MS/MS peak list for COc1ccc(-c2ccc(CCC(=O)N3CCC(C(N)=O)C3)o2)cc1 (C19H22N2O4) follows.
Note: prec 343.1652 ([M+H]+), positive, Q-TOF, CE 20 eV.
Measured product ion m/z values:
over 30%: 115.087,187.076,201.091,229.087,343.166
5 to 30%: 98.060,135.044
up to 5%: 86.060,113.071
CCS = 187.0
